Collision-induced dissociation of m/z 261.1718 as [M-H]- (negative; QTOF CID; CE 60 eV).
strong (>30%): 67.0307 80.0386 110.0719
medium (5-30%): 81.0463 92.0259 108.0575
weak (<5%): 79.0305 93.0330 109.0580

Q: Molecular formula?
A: C14H22N4O
Q: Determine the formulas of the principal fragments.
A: 110.0719 C5H8N3-; 80.0386 C4H4N2-; 67.0307 C3H3N2-
Q: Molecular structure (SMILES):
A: c1cc(CN(C)C(=O)NCC2(C3CC3)CCC2)n[nH]1
